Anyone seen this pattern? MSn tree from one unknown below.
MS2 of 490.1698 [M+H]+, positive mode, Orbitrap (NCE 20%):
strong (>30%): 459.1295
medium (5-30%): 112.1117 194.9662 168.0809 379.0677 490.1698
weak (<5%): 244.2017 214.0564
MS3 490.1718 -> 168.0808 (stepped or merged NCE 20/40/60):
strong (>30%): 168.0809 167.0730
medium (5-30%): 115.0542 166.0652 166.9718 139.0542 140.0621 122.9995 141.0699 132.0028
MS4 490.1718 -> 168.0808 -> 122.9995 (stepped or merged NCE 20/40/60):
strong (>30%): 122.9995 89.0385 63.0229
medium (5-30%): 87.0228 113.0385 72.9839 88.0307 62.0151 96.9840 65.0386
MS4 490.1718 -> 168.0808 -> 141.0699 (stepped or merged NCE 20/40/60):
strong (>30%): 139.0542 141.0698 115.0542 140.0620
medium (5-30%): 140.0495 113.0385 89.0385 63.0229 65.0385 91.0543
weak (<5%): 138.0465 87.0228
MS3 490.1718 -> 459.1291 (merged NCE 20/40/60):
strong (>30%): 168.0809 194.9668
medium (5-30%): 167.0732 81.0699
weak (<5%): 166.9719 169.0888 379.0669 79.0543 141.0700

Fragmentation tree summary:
C28H29ClN3OS+ -(C16H19ClN2OS)-> C12H10N+ -(CHN)-> C11H9+
C28H29ClN3OS+ -(CH5N)-> C27H24ClN2OS+
Formula: C28H28ClN3OS
Class: Phenylpyridines
Smiles: CNC1CCC(N(Cc2cccc(-c3ccncc3)c2)C(=O)c2sc3ccccc3c2Cl)CC1
